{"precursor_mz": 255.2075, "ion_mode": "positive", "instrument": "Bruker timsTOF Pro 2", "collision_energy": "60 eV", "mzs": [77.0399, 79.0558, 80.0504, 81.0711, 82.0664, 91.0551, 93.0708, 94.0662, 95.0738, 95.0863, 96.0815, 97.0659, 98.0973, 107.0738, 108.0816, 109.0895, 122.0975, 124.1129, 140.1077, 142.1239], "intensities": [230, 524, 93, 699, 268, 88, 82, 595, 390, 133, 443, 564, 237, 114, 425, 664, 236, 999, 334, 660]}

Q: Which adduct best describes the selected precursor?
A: [M+H]+
Q: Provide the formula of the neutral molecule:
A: C14H26N2O2
Q: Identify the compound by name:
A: N-cyclopentyl-2-[4-(1-hydroxyethyl)piperidin-1-yl]acetamide
Q: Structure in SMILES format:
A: CC(O)C1CCN(CC(=O)NC2CCCC2)CC1
